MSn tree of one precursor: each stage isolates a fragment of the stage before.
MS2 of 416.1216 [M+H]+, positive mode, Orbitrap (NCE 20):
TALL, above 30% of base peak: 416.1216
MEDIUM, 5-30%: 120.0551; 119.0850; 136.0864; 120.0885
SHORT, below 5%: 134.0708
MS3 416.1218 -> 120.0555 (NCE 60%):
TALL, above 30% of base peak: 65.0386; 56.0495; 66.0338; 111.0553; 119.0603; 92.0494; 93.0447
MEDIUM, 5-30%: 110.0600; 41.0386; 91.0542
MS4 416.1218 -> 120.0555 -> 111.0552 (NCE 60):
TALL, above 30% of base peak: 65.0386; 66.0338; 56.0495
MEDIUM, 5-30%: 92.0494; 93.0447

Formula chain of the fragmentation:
C21H17F3N3O3+ -(C15H11F3O3)-> C6H6N3+
Formula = C21H16F3N3O3
Class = Organoheterocyclic compounds / Benzoxazepines
Name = Eleclazine
Smiles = O=C1c2cc(-c3ccc(OC(F)(F)F)cc3)ccc2OCCN1Cc1ncccn1
